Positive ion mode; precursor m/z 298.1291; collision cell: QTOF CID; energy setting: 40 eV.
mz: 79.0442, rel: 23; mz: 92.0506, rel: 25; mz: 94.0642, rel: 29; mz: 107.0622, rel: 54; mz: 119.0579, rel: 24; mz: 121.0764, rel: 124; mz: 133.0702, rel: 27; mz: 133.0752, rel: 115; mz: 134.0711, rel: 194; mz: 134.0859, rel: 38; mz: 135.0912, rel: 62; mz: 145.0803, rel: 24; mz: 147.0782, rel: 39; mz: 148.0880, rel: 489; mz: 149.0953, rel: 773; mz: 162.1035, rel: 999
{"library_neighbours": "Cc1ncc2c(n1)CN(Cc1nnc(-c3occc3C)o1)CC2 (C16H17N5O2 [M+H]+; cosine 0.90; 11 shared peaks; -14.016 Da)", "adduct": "[M+H]+", "formula": "C15H15N5O2", "fragments": "162.1035 C9H12N3+, 148.0880 C8H10N3+, 135.0912 C8H11N2+, 134.0711 C7H8N3+, 133.0752 C8H9N2+, 121.0764 C7H9N2+", "smiles": "Cc1ncc2c(n1)CN(Cc1nnc(-c3ccco3)o1)CC2", "name": "2-(furan-2-yl)-5-({2-methyl-5H,6H,7H,8H-pyrido[3,4-d]pyrimidin-7-yl}methyl)-1,3,4-oxadiazole"}
